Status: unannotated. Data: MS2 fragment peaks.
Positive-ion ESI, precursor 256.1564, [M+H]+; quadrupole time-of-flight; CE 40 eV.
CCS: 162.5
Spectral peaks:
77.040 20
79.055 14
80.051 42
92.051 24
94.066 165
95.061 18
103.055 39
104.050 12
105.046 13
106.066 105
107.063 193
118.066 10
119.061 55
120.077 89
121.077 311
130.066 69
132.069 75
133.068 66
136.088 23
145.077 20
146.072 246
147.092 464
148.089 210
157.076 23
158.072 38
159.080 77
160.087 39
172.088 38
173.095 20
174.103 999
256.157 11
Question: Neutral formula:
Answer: C14H17N5
Question: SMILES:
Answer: Cc1cnn(C2CN(c3ncnc4c3CCC4)C2)c1
